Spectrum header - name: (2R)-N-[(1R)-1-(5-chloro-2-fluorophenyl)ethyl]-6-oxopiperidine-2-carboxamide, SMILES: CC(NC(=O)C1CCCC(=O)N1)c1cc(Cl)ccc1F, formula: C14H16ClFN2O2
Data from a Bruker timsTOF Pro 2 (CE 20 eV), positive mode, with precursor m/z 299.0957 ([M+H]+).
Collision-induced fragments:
98.061,659|143.082,999|157.022,659
174.048,57|299.096,289
